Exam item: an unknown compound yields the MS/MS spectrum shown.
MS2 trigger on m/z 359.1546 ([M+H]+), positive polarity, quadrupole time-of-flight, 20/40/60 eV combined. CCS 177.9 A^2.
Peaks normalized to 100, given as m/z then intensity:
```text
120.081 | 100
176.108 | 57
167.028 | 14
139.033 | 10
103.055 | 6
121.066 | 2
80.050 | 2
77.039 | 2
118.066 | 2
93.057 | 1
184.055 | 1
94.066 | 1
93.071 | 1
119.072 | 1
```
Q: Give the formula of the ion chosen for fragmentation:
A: C18H23N4O2S+
Q: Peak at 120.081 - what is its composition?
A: C8H10N+
Q: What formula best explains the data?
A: C18H22N4O2S
Q: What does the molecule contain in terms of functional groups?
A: amide, thioether, benzene ring, pyrimidine
Q: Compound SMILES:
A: CCC(=O)Nc1ccc(C(C)NC(=O)C(C)Sc2ncccn2)cc1
Q: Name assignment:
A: N-[1-(4-propanamidophenyl)ethyl]-2-(pyrimidin-2-ylsulfanyl)propanamide
